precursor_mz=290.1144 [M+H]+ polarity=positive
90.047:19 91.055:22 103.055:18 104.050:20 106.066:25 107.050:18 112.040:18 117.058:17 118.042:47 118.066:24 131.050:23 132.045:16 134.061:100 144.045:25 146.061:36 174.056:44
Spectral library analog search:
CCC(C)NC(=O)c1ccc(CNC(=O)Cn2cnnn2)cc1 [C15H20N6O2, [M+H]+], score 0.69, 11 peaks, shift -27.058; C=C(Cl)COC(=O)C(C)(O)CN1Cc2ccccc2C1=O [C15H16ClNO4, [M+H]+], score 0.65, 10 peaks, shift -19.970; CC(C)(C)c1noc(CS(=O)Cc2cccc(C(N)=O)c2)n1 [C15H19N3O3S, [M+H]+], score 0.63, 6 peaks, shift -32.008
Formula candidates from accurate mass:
C11H16FN3O5 (-1.0 ppm), C14H15N3O4 (+3.0 ppm), C12H12FN7O (-5.6 ppm); 33 CHNOPSFCl formulas within 10 ppm
Which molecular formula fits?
C14H15N3O4
Identify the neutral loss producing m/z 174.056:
C4H8N2O2
Diagnostic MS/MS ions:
91.055 = benzyl/tropylium
Suggested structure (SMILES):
Cc1cc(OCC(=O)NCc2cccc(C(N)=O)c2)no1
Compound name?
3-({2-[(5-methyl-1,2-oxazol-3-yl)oxy]acetamido}methyl)benzamide
Which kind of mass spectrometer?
Bruker timsTOF Pro 2
Energy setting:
40 eV
Collision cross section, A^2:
157.7
